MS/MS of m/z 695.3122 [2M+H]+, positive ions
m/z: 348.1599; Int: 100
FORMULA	C22H21NO3
INSTRUMENT	Bruker timsTOF Pro 2
COLLISION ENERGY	40 eV
CCS	249.5
